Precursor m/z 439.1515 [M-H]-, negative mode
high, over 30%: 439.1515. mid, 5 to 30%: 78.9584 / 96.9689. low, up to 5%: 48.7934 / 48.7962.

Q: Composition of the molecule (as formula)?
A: C21H29O8P
Q: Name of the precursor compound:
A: Prednisolone phosphate
Q: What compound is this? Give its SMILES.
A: P(=O)(O)(O)OCC(=O)C1(O)CCC2C3CCC4=CC(=O)C=CC4(C)C3C(O)CC21C
Q: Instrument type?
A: Orbitrap ID-X
Q: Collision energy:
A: 20% (normalized)
